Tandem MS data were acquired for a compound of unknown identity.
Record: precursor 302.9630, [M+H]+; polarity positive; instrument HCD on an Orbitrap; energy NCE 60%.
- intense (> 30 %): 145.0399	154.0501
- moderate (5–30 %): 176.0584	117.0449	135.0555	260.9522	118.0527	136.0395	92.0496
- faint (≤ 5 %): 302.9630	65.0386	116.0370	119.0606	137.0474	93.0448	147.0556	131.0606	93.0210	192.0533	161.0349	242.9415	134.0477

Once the [M+H]+ adduct is accounted for, M = 302.9630 - 1.0073 = 301.9557 Da.
Allowing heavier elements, C9H7IN2O2 fits at +1.6 ppm (RDBE 7).
Going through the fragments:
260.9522 C7H6IN2O+, loss of C2H2O
176.0584 C9H8N2O2+, loss of an iodine radical (I)
145.0399 C8H5N2O+, loss of CH3IO
135.0555 C7H7N2O+, loss of C2HIO
117.0449 C7H5N2+, loss of C2H3IO2
Structure: COC(=O)c1ccc2ncc(I)n2c1 (C9H7IN2O2).
